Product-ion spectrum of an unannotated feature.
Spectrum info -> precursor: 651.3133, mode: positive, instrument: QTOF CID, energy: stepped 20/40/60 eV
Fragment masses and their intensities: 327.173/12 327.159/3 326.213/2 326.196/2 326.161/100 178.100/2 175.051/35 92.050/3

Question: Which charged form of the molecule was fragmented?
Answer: [2M+H]+
Question: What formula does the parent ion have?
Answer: C34H39N10O4+
Question: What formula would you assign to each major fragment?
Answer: 326.161 C17H20N5O2+; 175.051 C9H7N2O2+
Question: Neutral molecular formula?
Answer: C17H19N5O2
Question: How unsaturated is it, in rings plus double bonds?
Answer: 11
Question: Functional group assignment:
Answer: amide, benzene ring, pyrrolidine, imidazole
Question: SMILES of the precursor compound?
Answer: c1(=O)[nH]c2cc(C(=O)N3CCC(c4nccn4C)C3)ccc2n1C
